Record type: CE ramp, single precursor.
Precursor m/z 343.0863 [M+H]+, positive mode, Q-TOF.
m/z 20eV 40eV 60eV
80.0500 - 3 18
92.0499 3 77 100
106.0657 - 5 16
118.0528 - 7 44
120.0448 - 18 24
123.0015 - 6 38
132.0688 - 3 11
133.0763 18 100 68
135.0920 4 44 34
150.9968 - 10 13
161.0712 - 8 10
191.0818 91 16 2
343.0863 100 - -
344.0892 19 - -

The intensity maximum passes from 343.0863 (C16H15N4O3S+) at low energy to 92.0499 (C6H6N+) at high energy.
{"fragments": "191.0818 C10H11N2O2+; 161.0712 C9H9N2O+; 150.9968 C6H3N2OS+; 135.0920 C8H11N2+; 133.0763 C8H9N2+; 132.0688 C8H8N2+; 123.0015 C5H3N2S+; 120.0448 C7H6NO+", "formula": "C16H14N4O3S", "name": "rac-(5R,6S)-4-methyl-5-(pyridin-3-yl)-6-[3-(thiophen-3-yl)-1,2,4-oxadiazol-5-yl]morpholin-3-one", "smiles": "CN1C(=O)COC(c2nc(-c3ccsc3)no2)C1c1cccnc1"}
